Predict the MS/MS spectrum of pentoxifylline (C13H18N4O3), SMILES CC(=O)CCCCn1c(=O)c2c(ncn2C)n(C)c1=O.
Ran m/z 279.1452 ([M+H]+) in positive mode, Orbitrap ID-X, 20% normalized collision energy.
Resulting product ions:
181.0720 100
279.1451 77
99.0804 46
43.0179 8
138.0662 6
112.0868 4
156.0767 3
